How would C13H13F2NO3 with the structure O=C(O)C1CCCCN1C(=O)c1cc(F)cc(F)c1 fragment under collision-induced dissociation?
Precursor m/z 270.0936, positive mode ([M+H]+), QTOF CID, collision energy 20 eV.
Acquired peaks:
mass | 84.0811 | 141.0157 | 224.0885 | 252.0840 | 270.0939
norm. int. | 13 | 64 | 100 | 3 | 7
